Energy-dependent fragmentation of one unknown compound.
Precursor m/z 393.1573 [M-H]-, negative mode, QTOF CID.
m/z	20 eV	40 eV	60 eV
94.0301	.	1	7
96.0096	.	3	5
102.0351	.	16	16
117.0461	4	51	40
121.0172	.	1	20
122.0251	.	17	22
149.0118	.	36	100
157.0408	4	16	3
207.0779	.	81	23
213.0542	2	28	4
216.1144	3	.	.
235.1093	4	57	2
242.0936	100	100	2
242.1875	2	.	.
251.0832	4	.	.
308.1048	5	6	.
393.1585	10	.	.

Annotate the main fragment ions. 242.0936 C13H12N3O2-, 235.1093 C12H15N2O3-, 207.0779 C10H11N2O3-, 157.0408 C9H5N2O-, 122.0251 C6H4NO2-, 117.0461 C7H5N2-, 102.0351 C7H4N-. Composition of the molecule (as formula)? C21H22N4O4. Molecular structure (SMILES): CCN(CC(=O)Nc1ccc2c(c1)OCCO2)C(=O)CNc1ccc(C#N)cc1. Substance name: 2-[(4-cyanophenyl)amino]-N-{[(2,3-dihydro-1,4-benzodioxin-6-yl)carbamoyl]methyl}-N-ethylacetamide.
